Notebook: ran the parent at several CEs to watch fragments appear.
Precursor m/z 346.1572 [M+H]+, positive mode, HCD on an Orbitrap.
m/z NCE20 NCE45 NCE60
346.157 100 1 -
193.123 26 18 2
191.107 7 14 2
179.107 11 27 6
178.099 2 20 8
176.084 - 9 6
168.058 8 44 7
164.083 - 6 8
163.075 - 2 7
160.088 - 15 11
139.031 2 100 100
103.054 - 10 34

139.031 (C8H8Cl+) becomes the base peak at high energy, while 346.157 (C20H25ClNO2+) holds that role at low energy.
1. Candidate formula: C20H24ClNO2
2. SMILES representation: COc1cc2c(cc1OC)C(C)N(CCc1ccc(Cl)cc1)CC2
3. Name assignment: 2-[2-(4-chlorophenyl)ethyl]-6,7-dimethoxy-1-methyl-1,2,3,4-tetrahydroisoquinoline
